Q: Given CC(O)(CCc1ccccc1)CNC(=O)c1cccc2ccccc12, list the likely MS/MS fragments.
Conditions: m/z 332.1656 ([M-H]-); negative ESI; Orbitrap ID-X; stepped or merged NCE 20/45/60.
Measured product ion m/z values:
dominant (> 30 %): 182.0609 [C12H8NO-] / 332.1658 [C22H22NO2-] | intermediate (5–30 %): 41.9981 [CNO-] / 170.0610 [C11H8NO-] / 184.0763 [C12H10NO-] / 226.0875 [C14H12NO2-] | minor (≤ 5 %): 98.0244 [C4H4NO2-] / 147.0813 [C10H11O-] / 157.0661 [C11H9O-]
